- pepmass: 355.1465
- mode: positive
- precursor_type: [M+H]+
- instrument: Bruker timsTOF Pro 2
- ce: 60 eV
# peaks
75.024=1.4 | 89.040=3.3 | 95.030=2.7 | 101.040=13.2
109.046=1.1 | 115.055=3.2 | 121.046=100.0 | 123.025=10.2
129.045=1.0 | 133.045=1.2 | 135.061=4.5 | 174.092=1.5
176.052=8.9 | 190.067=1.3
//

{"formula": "C20H19FN2O3", "smiles": "COCc1ccc(NC(=O)CCc2ncc(-c3ccc(F)cc3)o2)cc1"}
